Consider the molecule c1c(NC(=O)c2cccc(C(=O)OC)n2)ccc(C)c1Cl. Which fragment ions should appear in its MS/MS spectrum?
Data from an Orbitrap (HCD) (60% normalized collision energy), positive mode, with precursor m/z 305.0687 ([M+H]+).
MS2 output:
Abundant, above 30% of base peak	92.0491,125.0148,140.0339,219.0319
Less abundant, 5-30%	65.0382,89.0382,121.0392,287.0575
